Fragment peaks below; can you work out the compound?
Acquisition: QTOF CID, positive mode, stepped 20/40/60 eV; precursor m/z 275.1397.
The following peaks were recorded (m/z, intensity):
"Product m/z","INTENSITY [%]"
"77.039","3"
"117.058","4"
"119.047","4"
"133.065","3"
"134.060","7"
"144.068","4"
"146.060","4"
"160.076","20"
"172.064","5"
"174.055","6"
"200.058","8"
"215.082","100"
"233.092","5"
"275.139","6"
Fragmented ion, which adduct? [M+H]+
Looking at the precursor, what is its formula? C15H19N2O3+
What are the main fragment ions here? 233.092 C12H13N2O3+, 215.082 C12H11N2O2+, 200.058 C11H8N2O2+, 172.064 C10H8N2O+, 144.068 C9H8N2+, 77.039 C6H5+
Suggest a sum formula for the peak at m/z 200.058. C11H8N2O2+
What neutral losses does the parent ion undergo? C3H6 (propene) to 233.092
Characteristic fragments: 77.039 = phenyl
Chemical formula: C15H18N2O3
Report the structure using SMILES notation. CCCOC(=O)c1nc(-c2cccc(OC)c2)[nH]c1C
